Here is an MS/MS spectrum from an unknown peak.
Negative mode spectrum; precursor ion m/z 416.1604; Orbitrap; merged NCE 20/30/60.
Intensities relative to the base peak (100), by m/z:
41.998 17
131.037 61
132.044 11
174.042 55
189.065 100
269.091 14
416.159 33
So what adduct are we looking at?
[M-H]-
The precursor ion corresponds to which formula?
C24H22N3O4-
Can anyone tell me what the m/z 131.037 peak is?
C8H5NO-
Substructure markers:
41.998 = cyanate
Which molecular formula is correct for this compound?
C24H23N3O4
How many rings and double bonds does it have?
15
Substructures:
amide, methoxy, benzene ring, indole, furan
Structure, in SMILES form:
COc1ccc2cc(C(=O)NC(Cc3ccccc3)C(=O)NCc3ccco3)[nH]c2c1
